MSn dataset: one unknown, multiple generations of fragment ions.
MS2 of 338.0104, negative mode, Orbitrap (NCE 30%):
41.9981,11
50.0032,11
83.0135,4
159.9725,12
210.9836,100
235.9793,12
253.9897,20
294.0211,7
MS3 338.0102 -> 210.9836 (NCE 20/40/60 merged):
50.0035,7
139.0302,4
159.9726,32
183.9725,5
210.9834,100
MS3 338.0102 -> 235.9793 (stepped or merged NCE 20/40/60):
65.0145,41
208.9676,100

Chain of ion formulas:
C14H10Cl2N3O3- -(C5H5NO3)-> C9H5Cl2N2-
C14H10Cl2N3O3- -(C4H6O3)-> C10H4Cl2N3-
ADDUCT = [M-H]-
FORMULA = C14H11Cl2N3O3
SMILES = O=C1CC(NC(=O)c2cn(-c3ccc(Cl)c(Cl)c3)cn2)CO1
